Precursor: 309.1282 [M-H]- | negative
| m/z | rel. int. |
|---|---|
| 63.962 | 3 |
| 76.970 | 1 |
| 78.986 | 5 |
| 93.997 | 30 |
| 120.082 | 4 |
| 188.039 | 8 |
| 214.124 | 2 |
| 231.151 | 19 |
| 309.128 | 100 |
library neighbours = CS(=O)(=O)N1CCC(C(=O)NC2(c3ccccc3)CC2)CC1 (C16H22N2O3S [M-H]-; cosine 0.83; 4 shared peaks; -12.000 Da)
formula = C15H22N2O3S
fragments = 231.151 C14H19N2O-; 188.039 C7H10NO3S-; 93.997 CH4NO2S-
smiles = Cc1cc(C)cc(NC(=O)C2CCN(S(C)(=O)=O)CC2)c1
instrument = Orbitrap ID-X
collision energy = NCE 20%
